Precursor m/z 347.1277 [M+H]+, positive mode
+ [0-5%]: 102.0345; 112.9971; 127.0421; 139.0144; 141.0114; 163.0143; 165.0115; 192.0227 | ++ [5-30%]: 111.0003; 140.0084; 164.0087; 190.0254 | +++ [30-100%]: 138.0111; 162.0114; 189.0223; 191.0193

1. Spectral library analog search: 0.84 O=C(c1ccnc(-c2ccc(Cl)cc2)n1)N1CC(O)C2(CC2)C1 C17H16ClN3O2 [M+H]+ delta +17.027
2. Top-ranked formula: C17H19ClN4O2
3. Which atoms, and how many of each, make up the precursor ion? C17H20ClN4O2+
4. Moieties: amide; benzene ring; pyrimidine; aryl chloride
5. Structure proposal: CCNC(=O)CN(CC)C(=O)c1ccnc(-c2ccc(Cl)cc2)n1
6. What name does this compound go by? 2-{1-[2-(4-chlorophenyl)pyrimidin-4-yl]-N-ethylformamido}-N-ethylacetamide
7. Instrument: Bruker timsTOF Pro 2
8. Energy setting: 60 eV
9. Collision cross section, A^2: 181.0
